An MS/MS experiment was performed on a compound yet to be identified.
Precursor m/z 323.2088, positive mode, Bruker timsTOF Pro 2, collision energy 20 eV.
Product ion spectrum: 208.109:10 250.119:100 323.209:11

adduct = [M+H]+
formula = C16H26N4O3
smiles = Cc1nc(N2CCOCC2)[nH]c(=O)c1CCC(=O)NCC(C)C
